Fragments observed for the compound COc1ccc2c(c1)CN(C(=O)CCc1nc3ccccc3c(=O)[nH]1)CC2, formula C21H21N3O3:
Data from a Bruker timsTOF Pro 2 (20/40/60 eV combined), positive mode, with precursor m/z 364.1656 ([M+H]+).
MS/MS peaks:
mz 364.166 abund 11 (C21H22N3O3+)
mz 201.067 abund 100 (C11H9N2O2+)
mz 173.072 abund 73 (C10H9N2O+)
mz 164.108 abund 56 (C10H14NO+)
mz 155.061 abund 5 (C10H7N2+)
mz 147.081 abund 2 (C10H11O+)
mz 135.081 abund 15 (C9H11O+)
mz 132.045 abund 7 (C8H6NO+)
mz 130.066 abund 6 (C9H8N+)
mz 120.045 abund 4
mz 92.050 abund 3 (C6H6N+)
